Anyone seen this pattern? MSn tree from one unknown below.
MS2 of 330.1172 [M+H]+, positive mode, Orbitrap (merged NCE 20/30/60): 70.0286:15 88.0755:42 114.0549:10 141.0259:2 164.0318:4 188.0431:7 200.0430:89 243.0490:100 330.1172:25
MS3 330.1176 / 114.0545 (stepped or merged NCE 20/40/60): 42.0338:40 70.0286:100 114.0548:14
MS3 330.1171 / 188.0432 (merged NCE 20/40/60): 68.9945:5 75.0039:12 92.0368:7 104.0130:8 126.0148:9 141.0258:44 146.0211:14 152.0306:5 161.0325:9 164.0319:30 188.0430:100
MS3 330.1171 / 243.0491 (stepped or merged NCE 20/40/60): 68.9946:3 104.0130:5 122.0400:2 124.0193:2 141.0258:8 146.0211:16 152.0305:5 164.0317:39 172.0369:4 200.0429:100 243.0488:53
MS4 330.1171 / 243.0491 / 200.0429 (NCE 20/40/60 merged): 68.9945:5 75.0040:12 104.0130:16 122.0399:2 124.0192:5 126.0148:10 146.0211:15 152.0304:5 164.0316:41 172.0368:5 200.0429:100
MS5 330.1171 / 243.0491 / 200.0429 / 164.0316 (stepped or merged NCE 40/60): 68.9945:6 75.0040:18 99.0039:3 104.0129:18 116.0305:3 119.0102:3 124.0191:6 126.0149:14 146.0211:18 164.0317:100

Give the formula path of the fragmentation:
C13H15F3N5O2+, minus C8H7F3N4 gives C5H8NO2+
C13H15F3N5O2+, minus C6H10N2O2 gives C7H5F3N3+
C13H15F3N5O2+, minus C4H9NO gives C9H6F3N4O+, minus CHNO gives C8H5F3N3+
{"formula": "C13H14F3N5O2", "smiles": "O=C(NCc1nnc2cc(C(F)(F)F)ccn12)N1CCOCC1"}
